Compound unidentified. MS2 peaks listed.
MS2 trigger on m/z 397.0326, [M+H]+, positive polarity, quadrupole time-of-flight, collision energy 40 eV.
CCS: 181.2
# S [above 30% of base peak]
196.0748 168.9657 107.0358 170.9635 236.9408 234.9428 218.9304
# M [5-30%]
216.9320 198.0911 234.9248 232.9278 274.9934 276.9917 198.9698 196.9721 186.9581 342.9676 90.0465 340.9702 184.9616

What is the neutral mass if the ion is [M+H]+? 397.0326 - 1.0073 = 396.0253 Da.
Allowing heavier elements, C15H17BrN4O2S fits at -0.6 ppm (RDBE 9).
MS2 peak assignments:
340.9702 C11H10BrN4O2S+, loss of butene (C4H8)
234.9428 C7H8BrO2S+, loss of C8H10N4
232.9278 C7H6BrO2S+, loss of C8H12N4
216.9320 C7H6BrOS+, loss of C8H12N4O
168.9657 C7H6Br+, loss of C8H12N4O2S
107.0358 C4H3N4+, loss of C11H15BrO2S
90.0465 C7H6+, loss of C8H12BrN4O2S
Fragments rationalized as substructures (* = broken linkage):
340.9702 *n1cc(C#N)c(NS(=O)(=O)c2ccc(C)cc2Br)n1
234.9428 *S(=O)(=O)c1ccc(C)cc1Br
232.9278 *S(=O)(=O)c1ccc(C)cc1Br
168.9657 *c1ccc(C)cc1Br
Conclusion: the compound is Cc1ccc(S(=O)(=O)Nc2nn(C(C)(C)C)cc2C#N)c(Br)c1, formula C15H17BrN4O2S.
